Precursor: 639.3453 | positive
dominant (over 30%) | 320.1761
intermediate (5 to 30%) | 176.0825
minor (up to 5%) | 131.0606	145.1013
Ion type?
[2M+H]+
Which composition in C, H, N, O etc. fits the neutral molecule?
C20H21N3O
Which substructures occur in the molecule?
amide; benzene ring; pyridine
Identify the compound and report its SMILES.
CC1(NC(=O)Cc2c[nH]c3ncccc23)CCCc2ccccc21
Which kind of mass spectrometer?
Bruker timsTOF Pro 2
CE:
stepped 20/40/60 eV
Collision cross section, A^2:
252.3
